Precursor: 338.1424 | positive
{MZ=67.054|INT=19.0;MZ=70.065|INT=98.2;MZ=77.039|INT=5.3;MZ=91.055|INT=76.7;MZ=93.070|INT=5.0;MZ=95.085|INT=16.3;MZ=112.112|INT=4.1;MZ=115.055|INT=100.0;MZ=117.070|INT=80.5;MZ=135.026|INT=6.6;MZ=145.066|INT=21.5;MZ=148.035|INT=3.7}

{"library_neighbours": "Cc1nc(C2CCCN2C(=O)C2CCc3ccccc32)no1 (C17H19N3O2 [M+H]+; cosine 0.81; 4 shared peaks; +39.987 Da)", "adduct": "[M+H]+", "neutral_mass": "337.1348", "candidate_formulas": "C17H23NO4S (+1.0 ppm), C18H19N5S (-2.9 ppm), C13H22F2N3O3P (-4.6 ppm); 49 CHNOPSFCl formulas within 10 ppm", "formula": "C17H23NO4S", "fragments": "117.070 C9H9+; 115.055 C9H7+; 70.065 C4H8N+", "diagnostic_ions": "91.055 = benzyl/tropylium; 77.039 = phenyl; 70.065 = pyrrolinium (proline/pyrrolidine immonium)", "rdbe": "7", "smiles": "Cc1ccc2c(c1)CC(C(=O)N1CCCC1CC(C)O)S2(=O)=O", "instrument": "Bruker timsTOF Pro 2", "collision_energy": "60 eV", "ccs": "177.0"}
